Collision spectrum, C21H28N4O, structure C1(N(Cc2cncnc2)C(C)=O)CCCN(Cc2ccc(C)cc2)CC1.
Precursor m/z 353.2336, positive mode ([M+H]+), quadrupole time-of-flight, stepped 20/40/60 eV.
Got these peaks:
abundant (above 30% of base peak): 105.0708 [C8H9+]	353.2348 [C21H29N4O+]
less abundant (5-30%): 77.0396 [C6H5+]	79.0553 [C6H7+]	103.0552 [C8H7+]	202.1598 [C14H20N+]
low abundance (below 5%): 96.0815 [C6H10N+]
CCS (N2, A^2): 190.7
